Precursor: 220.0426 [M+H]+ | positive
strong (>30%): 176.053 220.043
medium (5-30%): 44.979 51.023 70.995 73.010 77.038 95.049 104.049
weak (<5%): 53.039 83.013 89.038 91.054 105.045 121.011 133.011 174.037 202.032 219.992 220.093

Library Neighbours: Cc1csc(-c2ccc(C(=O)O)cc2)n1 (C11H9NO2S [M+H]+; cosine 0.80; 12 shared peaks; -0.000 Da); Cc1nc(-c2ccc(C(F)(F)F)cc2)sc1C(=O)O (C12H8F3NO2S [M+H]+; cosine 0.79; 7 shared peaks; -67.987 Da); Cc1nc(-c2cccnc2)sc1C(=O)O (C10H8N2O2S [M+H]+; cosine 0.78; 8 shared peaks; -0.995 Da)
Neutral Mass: 219.0354
Formula: C11H9NO2S
Neutral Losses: CO2 (carbon dioxide) to 176.053
Smiles: c1(C)nc(-c2ccccc2)sc1C(=O)O
Instrument: Orbitrap ID-X, MSn scans merged into one pseudo-MS2
Collision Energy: NCE 20/40/45/60 merged
